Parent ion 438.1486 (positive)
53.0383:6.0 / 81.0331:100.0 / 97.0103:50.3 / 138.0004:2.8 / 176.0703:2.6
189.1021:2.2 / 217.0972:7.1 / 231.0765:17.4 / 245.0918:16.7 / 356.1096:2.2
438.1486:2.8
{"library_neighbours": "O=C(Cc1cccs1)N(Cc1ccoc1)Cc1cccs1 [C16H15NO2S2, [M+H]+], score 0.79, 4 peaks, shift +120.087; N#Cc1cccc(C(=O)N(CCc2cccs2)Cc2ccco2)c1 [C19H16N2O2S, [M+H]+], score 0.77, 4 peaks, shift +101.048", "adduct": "[M+H]+", "candidate_formulas": "C15H25ClFN7O3S (+0.2 ppm), C12H28N3O12P (+0.6 ppm), C14H25FN7O4PS (+0.7 ppm), C13H27ClF3N7S2 (+0.7 ppm), C23H23N3O4S (+0.9 ppm); 106 CHNOPSFCl formulas within 5 ppm", "formula": "C23H23N3O4S", "fragments": "245.0918 C13H13N2O3+; 231.0765 C12H11N2O3+; 217.0972 C12H13N2O2+; 97.0103 C5H5S+; 81.0331 C5H5O+", "smiles": "COc1ccc(OC)c(-c2cc(C(=O)N(Cc3ccsc3)Cc3ccco3)n(C)n2)c1", "instrument": "Orbitrap ID-X", "collision_energy": "NCE 45%"}
